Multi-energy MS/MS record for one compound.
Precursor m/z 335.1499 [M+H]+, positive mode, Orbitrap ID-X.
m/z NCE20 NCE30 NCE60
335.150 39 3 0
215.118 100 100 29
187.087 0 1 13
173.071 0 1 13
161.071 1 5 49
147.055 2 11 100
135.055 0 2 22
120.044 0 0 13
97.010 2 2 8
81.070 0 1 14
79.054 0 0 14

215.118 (C13H15N2O+) dominates at low energy and 147.055 (C8H7N2O+) at high energy.
fragments: 215.118 C13H15N2O+, 187.087 C11H11N2O+, 173.071 C10H9N2O+, 161.071 C9H9N2O+, 147.055 C8H7N2O+, 135.055 C7H7N2O+, 120.044 C7H6NO+, 81.070 C6H9+
formula: C19H18N4O2
smiles: N#Cc1ccnc(OCC2CCN(c3nc4ccccc4o3)CC2)c1
